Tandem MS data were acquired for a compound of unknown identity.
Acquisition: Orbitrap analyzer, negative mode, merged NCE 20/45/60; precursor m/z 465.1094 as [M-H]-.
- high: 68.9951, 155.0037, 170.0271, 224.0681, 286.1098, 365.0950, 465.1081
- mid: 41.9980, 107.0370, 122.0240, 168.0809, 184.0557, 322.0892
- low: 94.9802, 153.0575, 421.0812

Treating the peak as [M-H]- leaves a neutral of 465.1094 + 1.0073 = 466.1167 Da.
Got 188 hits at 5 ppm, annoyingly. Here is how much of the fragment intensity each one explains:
C17H22ClF3N6O2S +0.3 ppm, 99%
C16H22F3N6O3PS +0.6 ppm, 100%
C12H19F5N8O4S -0.7 ppm, 92%
C22H21F3N2O4S -1.6 ppm, 100%
Rather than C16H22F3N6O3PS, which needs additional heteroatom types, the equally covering C22H21F3N2O4S is selected (-1.6 ppm, RDBE 12).
Given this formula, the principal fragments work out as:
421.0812 C20H16F3N2O3S-, loss of C2H4O
224.0681 C12H9F3N-, loss of C10H11NO4S
168.0809 C12H10N-, loss of C10H10F3NO4S
68.9951 CF3-, loss of C21H20N2O4S
41.9980 CNO-, loss of C21H20F3NO3S; cyanate
Structural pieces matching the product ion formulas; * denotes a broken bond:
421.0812 *n1cc(C(=O)Nc2ccc(S(C)(=O)=O)cc2)c(C)c1-c1ccccc1C(F)(F)F
224.0681 *c1cn(*)c(-c2ccccc2C(F)(F)F)c1C
68.9951 *C(F)(F)F
The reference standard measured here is Esaxerenone, C22H21F3N2O4S, Cc1c(C(=O)Nc2ccc(S(C)(=O)=O)cc2)cn(CCO)c1-c1ccccc1C(F)(F)F.
Chemical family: Benzenoids > Benzene and substituted derivatives > Anilides
